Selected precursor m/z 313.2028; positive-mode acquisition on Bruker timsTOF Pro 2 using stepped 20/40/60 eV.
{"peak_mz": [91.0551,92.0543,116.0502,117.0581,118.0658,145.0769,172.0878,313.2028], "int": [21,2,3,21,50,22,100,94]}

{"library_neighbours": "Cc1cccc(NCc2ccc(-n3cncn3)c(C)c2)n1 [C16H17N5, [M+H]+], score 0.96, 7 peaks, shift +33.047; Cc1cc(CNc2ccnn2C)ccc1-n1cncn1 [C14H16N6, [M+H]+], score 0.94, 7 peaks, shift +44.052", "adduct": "[M+H]+", "formula": "C18H24N4O", "diagnostic_ions": "91.0551 = benzyl/tropylium", "smiles": "Cc1cc(CN2CCOC3(CCCC3)C2)ccc1-n1cncn1"}
